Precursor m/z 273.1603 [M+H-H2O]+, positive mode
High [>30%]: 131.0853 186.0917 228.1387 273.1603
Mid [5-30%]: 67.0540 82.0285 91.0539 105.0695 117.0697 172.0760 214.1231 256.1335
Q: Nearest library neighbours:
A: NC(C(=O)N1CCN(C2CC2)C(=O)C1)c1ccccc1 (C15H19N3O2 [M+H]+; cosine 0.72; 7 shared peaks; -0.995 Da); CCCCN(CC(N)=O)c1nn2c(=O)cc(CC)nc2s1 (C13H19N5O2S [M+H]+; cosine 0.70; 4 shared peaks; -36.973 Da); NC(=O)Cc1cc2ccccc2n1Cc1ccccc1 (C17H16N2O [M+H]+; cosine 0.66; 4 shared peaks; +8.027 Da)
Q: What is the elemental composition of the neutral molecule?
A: C16H22N2O3
Q: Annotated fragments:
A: 256.1335 C16H18NO2+, 228.1387 C15H18NO+, 186.0917 C12H12NO+, 91.0539 C7H7+, 82.0285 C4H4NO+
Q: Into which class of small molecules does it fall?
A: Lipids and lipid-like molecules > Fatty Acyls > Fatty amides
Q: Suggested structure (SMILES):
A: NC(=O)C(C)(C)C(O)C(C)=CC=CC=CCc1cnco1
Q: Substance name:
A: Phthoxazolin
Q: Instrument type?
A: Orbitrap ID-X
Q: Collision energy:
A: stepped or merged NCE 15/20/60
